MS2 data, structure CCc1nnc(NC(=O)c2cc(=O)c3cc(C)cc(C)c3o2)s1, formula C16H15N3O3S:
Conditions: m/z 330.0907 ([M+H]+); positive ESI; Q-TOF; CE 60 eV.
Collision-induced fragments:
77.0389 51 C6H5+
79.0546 52
91.0546 24
103.0546 45
105.0701 100
113.0171 28 C4H5N2S+
115.0545 13 C9H7+
117.0703 51 C9H9+
119.0860 14
133.0651 16 C9H9O+
156.0232 45 C5H6N3OS+
175.0759 41 C11H11O2+
